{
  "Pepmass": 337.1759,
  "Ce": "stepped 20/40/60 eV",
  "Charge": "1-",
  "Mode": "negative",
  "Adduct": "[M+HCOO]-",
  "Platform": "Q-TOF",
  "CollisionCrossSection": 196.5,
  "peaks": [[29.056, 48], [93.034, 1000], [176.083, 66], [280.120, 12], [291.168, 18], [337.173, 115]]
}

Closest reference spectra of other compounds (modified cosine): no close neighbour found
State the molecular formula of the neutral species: C16H24N2O3
Can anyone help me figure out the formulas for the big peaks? 176.083 C11H12O2-; 93.034 C6H5O-
In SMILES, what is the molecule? CC(NC(=O)NC1(C)CCOC1)C(C)Oc1ccccc1
